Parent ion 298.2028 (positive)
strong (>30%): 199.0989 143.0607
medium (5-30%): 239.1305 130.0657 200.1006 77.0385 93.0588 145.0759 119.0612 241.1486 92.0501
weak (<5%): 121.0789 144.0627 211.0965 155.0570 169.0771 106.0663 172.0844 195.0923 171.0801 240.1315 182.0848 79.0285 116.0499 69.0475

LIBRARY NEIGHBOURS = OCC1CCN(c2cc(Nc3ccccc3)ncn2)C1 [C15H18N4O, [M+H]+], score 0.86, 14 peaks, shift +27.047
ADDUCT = [M+H]+
FORMULA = C17H23N5
FRAGMENTS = 239.1305 C14H15N4+; 199.0989 C11H11N4+; 143.0607 C9H7N2+
DIAGNOSTIC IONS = 77.0385 = phenyl
SMILES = CN(C)CC1CCN(c2cc(Nc3ccccc3)ncn2)C1
INSTRUMENT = Bruker timsTOF Pro 2
COLLISION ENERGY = 60 eV
CCS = 178.8
